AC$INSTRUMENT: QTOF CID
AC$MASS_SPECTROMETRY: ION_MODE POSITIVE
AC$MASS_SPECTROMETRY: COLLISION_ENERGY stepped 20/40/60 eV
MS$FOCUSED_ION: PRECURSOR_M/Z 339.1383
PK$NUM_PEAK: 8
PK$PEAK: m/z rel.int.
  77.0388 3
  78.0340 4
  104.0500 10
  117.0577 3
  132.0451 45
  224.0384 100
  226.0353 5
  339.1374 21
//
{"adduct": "[M+H]+", "neutral_mass": "338.1300", "precursor_ion": "C16H23N2O4S+", "fragments": "224.0384 C10H10NO3S+; 132.0451 C8H6NO+; 117.0577 C8H7N+; 104.0500 C7H6N+; 78.0340 C5H4N+; 77.0388 C6H5+", "diagnostic_ions": "77.0388 = phenyl", "formula": "C16H22N2O4S", "rdbe": "7", "groups": "amide, aniline nitrogen, sulfonamide, benzene ring, morpholine", "smiles": "CC1CN(C(=O)c2ccc(N3CCCS3(=O)=O)cc2)CC(C)O1", "name": "2-[4-(2,6-dimethylmorpholine-4-carbonyl)phenyl]-1lambda6,2-thiazolidine-1,1-dione"}
